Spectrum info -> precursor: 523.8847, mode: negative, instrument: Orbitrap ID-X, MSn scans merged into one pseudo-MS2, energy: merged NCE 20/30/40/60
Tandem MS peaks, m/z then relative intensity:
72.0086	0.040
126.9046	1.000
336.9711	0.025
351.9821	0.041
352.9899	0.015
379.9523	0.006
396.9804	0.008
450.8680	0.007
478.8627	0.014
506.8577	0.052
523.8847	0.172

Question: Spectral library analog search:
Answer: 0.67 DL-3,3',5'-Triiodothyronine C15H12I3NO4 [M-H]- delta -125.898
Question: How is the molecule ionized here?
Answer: [M-H]-
Question: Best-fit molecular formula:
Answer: C15H13I2NO4
Question: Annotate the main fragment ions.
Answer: 506.8577 C15H9I2O4-, 351.9821 C14H11INO2-, 126.9046 I-
Question: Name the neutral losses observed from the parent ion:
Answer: H3N (ammonia) to 506.8577
Question: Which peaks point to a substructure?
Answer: 126.9046 = iodide
Question: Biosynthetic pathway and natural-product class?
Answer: Amino acids and Peptides; Small peptides
Question: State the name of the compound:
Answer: 3,3'-Diiodo-L-thyronine
Question: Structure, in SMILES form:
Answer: NC(Cc1ccc(Oc2ccc(O)c(I)c2)c(I)c1)C(=O)O
